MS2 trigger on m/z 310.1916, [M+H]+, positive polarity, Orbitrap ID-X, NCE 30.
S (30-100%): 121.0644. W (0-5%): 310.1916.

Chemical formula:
C19H23N3O
Proposed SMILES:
n1(CCCC)c(NCc2ccc(OC)cc2)nc2ccccc21
